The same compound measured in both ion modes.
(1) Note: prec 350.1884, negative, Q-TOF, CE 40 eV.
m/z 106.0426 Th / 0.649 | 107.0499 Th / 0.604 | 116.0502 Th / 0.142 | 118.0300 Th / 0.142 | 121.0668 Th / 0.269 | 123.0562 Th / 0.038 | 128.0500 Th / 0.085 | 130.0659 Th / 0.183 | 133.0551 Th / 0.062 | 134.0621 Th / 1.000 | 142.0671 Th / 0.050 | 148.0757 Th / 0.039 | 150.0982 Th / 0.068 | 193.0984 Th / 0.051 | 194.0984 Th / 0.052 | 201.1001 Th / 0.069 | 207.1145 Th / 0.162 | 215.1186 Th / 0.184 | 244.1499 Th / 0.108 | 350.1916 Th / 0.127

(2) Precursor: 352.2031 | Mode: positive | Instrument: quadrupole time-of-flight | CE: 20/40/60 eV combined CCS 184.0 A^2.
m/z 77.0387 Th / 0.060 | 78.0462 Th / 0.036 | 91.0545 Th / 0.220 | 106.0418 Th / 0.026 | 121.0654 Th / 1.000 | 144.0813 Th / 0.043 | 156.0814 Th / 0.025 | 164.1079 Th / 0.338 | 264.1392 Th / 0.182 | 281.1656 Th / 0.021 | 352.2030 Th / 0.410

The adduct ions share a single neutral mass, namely 351.1957 from 350.1884 as [M-H]-, 351.1958 from 352.2031 as [M+H]+.
{"formula": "C21H25N3O2", "fragments": "from the [M+H]+ precursor, 164.1079 C10H14NO+; 144.0813 C10H10N+; 121.0654 C8H9O+; 91.0545 C7H7+; 77.0387 C6H5+", "smiles": "C(c1cccc(OC)c1)N(C)CC(=O)NCCc1c[nH]c2ccccc12"}
